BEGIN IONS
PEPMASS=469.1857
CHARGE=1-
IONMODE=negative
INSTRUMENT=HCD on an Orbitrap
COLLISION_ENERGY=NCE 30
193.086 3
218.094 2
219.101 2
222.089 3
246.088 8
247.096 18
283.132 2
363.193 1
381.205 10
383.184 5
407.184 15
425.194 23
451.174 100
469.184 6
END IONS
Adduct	[M-H]-
Neutral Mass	470.1941
Formula	C26H30O8
Precursor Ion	C26H29O8-
Neutral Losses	H2O (water) to 451.174; CO2 (carbon dioxide) to 425.194
Smiles	CCCCCc1cc2cc(O)cc(Oc3c(O)cc(O)c(C(=O)O)c3CCCCC)c2c(=O)o1
